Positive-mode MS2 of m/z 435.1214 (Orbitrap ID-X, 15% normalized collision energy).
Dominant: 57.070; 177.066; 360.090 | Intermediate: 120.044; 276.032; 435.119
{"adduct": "[M+H]+", "formula": "C20H22N2O7S", "class": "Benzenoids > Benzene and substituted derivatives > Benzoic acids and derivatives", "name": "Sivelestat", "smiles": "CC(C)(C)C(=O)Oc1ccc(S(=O)(=O)Nc2ccccc2C(=O)NCC(=O)O)cc1"}
